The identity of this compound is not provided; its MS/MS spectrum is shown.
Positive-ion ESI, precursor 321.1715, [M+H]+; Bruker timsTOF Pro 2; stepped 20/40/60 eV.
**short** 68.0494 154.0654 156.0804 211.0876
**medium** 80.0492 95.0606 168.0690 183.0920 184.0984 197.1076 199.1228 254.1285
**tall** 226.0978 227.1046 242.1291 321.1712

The [M+H]+ assignment implies a neutral mass of 321.1715 - 1.0073 = 320.1642 Da.
Formula: C19H20N4O, +1.6 ppm, RDBE 12 (one of 31 candidates at 10 ppm).
Breaking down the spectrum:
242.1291 C14H16N3O+, loss of C5H5N
227.1046 C13H13N3O+, loss of C6H8N
226.0978 C13H12N3O+, loss of C6H9N
199.1228 C13H15N2+, loss of C6H6N2O
184.0984 C12H12N2+, loss of C7H9N2O
183.0920 C12H11N2+, loss of C7H10N2O
168.0690 C11H8N2+, loss of C8H13N2O
95.0606 C5H7N2+, loss of C14H14N2O
80.0492 C5H6N+, loss of C14H15N3O
So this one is 5-[4-(dimethylamino)phenyl]-N-[(1H-pyrrol-2-yl)methyl]pyridine-3-carboxamide, C19H20N4O, with SMILES CN(C)c1ccc(-c2cncc(C(=O)NCc3ccc[nH]3)c2)cc1.
